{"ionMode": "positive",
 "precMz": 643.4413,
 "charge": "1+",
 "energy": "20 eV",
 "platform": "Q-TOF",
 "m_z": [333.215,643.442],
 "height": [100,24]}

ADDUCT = [2M+Na]+
FORMULA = C17H30N2O3
PRECURSOR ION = C34H60N4NaO6+
